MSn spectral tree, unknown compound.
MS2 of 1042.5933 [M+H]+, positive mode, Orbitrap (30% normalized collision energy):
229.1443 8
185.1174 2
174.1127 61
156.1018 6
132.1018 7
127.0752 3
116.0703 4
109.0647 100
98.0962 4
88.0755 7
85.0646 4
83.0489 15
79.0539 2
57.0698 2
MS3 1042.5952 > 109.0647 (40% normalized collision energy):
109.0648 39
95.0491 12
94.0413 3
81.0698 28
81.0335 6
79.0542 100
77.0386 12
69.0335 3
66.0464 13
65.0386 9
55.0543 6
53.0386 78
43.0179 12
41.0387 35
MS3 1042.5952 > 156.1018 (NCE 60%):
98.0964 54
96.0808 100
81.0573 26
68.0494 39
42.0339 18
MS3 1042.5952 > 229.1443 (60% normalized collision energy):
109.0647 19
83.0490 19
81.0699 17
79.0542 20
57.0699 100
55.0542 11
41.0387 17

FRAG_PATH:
C53H88NO19+ -(C46H79NO18)-> C7H9O+
C53H88NO19+ -(C41H67NO15)-> C12H21O4+
Question: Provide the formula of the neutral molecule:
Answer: C53H87NO19
Question: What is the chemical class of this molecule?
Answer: Organooxygen compounds / Carbohydrates and carbohydrate conjugates
Question: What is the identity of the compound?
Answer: Tylvalosin
Question: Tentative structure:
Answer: CCC1OC(=O)CC(OC(C)=O)C(C)C(OC2OC(C)C(OC3CC(C)(O)C(OC(=O)CC(C)C)C(C)O3)C(N(C)C)C2O)C(CC=O)CC(C)C(=O)C=CC(C)=CC1COC1OC(C)C(O)C(OC)C1OC
